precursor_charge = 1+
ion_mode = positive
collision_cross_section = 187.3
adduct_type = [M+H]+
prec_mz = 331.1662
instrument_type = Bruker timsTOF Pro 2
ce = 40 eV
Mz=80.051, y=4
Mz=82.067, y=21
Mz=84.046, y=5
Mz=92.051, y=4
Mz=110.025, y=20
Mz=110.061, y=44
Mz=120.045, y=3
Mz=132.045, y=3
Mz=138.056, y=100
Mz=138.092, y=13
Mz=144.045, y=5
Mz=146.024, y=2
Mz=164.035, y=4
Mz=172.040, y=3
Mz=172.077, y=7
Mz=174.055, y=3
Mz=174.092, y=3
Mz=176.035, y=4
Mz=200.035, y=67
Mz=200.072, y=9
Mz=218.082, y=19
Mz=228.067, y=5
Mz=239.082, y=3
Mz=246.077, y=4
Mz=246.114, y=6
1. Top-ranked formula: C18H22N2O4
2. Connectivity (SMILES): CCOC(=O)c1cccc(NC(=O)C2(C(=O)NC3CC3)CCC2)c1
